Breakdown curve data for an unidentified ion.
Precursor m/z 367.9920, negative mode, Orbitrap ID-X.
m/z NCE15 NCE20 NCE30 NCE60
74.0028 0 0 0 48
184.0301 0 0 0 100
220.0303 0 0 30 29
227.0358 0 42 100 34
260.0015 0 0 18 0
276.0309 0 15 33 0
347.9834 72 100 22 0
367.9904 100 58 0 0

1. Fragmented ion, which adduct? [M-H]-
2. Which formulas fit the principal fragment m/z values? 347.9834 C14H5Cl2FN5O-, 276.0309 C14H3FN5O-
3. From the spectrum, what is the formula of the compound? C14H7Cl2F2N5O
4. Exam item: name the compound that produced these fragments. 4,5-dichloro-2-[6-(2,6-difluoroanilino)-4-pyrimidinyl]-3(2H)-pyridazinone
5. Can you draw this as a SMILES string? O=c1c(Cl)c(Cl)cnn1-c1cc(Nc2c(F)cccc2F)ncn1
